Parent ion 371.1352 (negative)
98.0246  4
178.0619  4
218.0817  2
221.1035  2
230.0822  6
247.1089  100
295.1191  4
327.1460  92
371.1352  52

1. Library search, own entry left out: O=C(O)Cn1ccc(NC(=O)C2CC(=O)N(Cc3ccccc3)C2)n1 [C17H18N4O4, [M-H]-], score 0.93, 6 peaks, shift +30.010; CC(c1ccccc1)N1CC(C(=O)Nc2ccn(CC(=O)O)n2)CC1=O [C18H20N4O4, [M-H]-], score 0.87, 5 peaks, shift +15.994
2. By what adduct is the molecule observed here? [M-H]-
3. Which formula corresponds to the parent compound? C18H20N4O5
4. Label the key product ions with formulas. 327.1460 C17H19N4O3-; 295.1191 C16H15N4O2-; 247.1089 C13H15N2O3-; 230.0822 C13H12NO3-; 178.0619 C8H8N3O2-; 98.0246 C4H4NO2-
5. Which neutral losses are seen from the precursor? CO2 (carbon dioxide) to 327.1460
6. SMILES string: COc1ccc(CN2CC(C(=O)Nc3ccn(CC(=O)O)n3)CC2=O)cc1
7. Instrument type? Bruker timsTOF Pro 2
8. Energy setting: 20 eV
9. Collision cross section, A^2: 183.2
